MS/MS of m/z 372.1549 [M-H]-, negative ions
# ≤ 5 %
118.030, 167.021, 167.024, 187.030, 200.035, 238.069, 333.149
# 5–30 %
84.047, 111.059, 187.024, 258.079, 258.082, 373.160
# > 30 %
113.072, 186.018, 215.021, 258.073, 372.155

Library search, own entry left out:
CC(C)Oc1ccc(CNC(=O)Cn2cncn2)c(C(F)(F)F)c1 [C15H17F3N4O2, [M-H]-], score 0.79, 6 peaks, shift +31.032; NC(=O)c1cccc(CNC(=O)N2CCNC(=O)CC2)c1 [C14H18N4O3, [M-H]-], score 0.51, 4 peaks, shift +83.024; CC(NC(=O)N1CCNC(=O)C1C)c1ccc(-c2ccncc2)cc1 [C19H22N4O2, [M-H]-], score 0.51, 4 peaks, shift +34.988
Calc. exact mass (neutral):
373.1613
Candidate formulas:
C17H22F3N3O3 (+2.3 ppm), C11H27N5O7S (-2.5 ppm), C12H29ClN5O4P (-6.4 ppm), C16H28N3O3PS (+8.8 ppm), C14H24ClF4N5 (-9.3 ppm); 74 CHNOPSFCl formulas within 10 ppm
Elemental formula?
C17H22F3N3O3
What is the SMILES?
C(F)(F)(F)c1cc(OC(C)C)ccc1CNC(=O)N1CCNC(=O)C1C
What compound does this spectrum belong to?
2-methyl-3-oxo-N-{[4-(propan-2-yloxy)-2-(trifluoromethyl)phenyl]methyl}piperazine-1-carboxamide
Instrument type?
Bruker timsTOF Pro 2
CE:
stepped 20/40/60 eV
Collision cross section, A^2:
193.6
